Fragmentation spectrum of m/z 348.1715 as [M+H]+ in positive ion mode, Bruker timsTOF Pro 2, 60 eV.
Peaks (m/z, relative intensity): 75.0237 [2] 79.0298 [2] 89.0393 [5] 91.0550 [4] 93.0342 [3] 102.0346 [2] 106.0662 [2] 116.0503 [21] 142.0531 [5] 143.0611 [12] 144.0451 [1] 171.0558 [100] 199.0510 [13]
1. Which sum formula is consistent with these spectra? C21H21N3O2
2. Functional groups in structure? amide; benzene ring
3. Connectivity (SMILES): Cc1cccc(C(C)C)c1NC(=O)c1cccc(Oc2cnccn2)c1
